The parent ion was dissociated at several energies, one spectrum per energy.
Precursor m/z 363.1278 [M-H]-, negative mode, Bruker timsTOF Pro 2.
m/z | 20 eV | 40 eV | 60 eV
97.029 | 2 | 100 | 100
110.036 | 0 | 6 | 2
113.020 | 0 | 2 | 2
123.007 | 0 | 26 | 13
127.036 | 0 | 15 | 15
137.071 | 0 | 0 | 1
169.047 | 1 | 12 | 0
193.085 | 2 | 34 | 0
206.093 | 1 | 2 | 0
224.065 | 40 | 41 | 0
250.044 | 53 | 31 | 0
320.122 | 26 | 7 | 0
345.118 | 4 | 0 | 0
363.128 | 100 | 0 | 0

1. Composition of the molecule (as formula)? C17H18F2N4O3
2. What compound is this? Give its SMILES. CCC1(c2nc(CC(=O)NCc3ccc(F)c(F)c3)no2)CCNC1=O
